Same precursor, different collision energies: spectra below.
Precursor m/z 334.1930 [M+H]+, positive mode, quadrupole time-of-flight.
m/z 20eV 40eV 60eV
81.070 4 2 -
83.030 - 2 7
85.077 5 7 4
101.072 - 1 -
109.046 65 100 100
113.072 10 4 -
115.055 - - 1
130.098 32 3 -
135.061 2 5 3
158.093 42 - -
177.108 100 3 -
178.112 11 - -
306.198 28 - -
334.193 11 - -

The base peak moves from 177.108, C12H14F+, at the lowest energy to 109.046, C7H6F+, at the highest.
1. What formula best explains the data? C18H24FN3O2
2. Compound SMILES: O=C1CN(CC(=O)NC(c2ccc(F)cc2)C2CCCC2)CCN1
3. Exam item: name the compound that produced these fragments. N-[cyclopentyl(4-fluorophenyl)methyl]-2-(3-oxopiperazin-1-yl)acetamide
